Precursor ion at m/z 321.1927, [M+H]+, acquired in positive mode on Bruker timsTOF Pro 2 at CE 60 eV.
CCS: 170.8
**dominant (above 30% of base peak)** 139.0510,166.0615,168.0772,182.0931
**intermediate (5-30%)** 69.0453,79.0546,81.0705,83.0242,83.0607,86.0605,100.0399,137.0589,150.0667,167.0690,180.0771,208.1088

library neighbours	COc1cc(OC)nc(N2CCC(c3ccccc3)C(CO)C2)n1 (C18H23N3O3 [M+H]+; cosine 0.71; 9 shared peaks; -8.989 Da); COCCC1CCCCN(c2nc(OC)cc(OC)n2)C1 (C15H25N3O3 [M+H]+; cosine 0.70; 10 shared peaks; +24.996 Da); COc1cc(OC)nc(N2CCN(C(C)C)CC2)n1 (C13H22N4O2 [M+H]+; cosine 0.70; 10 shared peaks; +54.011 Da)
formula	C16H24N4O3
fragments	208.1088 C10H14N3O2+; 182.0931 C8H12N3O2+; 180.0771 C8H10N3O2+; 168.0772 C7H10N3O2+; 166.0615 C7H8N3O2+; 139.0510 C6H7N2O2+; 83.0607 C4H7N2+; 79.0546 C6H7+
groups	lactam, methoxy, pyrimidine
smiles	COc1cc(OC)nc(N2CCCC(N3CCCC3=O)CC2)n1
